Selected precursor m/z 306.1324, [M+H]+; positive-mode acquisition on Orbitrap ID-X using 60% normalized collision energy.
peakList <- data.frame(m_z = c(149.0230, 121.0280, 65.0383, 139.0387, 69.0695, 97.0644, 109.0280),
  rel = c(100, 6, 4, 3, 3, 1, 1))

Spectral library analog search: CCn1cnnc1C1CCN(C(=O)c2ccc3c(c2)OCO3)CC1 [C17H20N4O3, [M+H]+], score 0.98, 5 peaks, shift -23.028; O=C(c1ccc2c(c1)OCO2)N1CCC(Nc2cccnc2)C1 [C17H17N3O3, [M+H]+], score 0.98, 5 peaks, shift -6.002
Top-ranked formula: C16H19NO5
Top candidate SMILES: O=C(c1ccc2c(c1)OCO2)N1CCOC2(CCOCC2)C1
